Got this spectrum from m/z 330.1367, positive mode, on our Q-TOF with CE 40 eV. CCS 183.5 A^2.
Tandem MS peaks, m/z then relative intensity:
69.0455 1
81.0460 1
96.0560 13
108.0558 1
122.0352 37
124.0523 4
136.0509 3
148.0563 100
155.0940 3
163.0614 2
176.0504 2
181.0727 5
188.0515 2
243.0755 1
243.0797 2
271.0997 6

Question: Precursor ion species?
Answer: [M+H]+
Question: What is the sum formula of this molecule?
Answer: C16H16FN5O2
Question: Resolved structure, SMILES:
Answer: CNC(=O)Cn1cc(NC(=O)Cc2c[nH]c3cc(F)ccc23)cn1
Question: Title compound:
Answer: 2-{4-[2-(6-fluoro-1H-indol-3-yl)acetamido]-1H-pyrazol-1-yl}-N-methylacetamide
